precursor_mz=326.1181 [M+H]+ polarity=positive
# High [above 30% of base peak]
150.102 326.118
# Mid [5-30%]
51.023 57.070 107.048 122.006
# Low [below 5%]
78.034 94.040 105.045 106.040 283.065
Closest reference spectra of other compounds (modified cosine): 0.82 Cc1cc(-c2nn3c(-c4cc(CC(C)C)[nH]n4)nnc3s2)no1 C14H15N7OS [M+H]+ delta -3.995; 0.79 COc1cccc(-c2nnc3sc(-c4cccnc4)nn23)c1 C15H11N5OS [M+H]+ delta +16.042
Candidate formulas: C11H20FN3O5S (+0.2 ppm), C15H15N7S (-0.4 ppm), C19H16FNO3 (-1.8 ppm), C10H18F2N5O3P (-2.2 ppm); 30 CHNOPSFCl formulas within 5 ppm
Molecular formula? C15H15N7S
Q: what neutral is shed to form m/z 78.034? C10H12N6S
SMILES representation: CC(C)Cc1cc(-c2nnc3sc(-c4ccncc4)nn23)n[nH]1
Which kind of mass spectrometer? Orbitrap ID-X, MSn scans merged into one pseudo-MS2
Energy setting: stepped or merged NCE 15/20/40/60
